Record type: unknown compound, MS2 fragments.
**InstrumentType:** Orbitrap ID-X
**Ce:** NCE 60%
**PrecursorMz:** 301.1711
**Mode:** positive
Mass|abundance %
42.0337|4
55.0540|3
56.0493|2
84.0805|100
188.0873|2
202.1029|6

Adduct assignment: [M+H]+
Which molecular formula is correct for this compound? C18H21FN2O
Candidate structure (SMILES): c1cc(F)ccc1-n1c(C)cc(C(=O)CN2CCCC2)c1C
